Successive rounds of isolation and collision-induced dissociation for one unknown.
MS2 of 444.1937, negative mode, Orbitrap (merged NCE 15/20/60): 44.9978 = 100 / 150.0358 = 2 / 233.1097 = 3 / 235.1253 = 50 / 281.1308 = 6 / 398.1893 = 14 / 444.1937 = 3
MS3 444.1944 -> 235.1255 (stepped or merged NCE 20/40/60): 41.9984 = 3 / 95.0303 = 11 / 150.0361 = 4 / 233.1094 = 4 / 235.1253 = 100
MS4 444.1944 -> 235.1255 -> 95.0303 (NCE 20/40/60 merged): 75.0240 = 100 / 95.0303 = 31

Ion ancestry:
C23H27FN3O5- -(C10H11NO4)-> C13H16FN2O- -(C7H12N2O)-> C6H4F-
ADDUCT: [M+HCOO]-
FORMULA: C22H26FN3O3
SMILES: COc1cccc(CNC(=O)N2CCC(C(=O)NCc3ccc(F)cc3)CC2)c1
